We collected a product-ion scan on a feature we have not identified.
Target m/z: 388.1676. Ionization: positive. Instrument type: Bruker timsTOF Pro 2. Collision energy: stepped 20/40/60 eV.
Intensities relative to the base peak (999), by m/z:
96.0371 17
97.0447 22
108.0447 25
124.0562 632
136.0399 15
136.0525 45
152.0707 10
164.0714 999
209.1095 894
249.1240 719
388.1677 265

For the [M+H]+ case the neutral comes to 388.1676 - 1.0073 = 387.1603 Da.
Formula: C20H22FN3O4, +2.3 ppm, RDBE 11 (one of 99 candidates at 10 ppm).
Diagnostic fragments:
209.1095 C11H14FN2O+, loss of C9H9NO3
124.0562 C7H7FN+, loss of C13H16N2O4
Parts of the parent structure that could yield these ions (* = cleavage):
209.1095 *CN(CC)CC(=O)Nc1ccc(F)cc1
Name: 2-({[(2,3-dihydro-1,4-benzodioxin-6-yl)carbamoyl]methyl}(ethyl)amino)-N-(4-fluorophenyl)acetamide; Formula: C20H22FN3O4; SMILES: CCN(CC(=O)Nc1ccc(F)cc1)CC(=O)Nc1ccc2c(c1)OCCO2
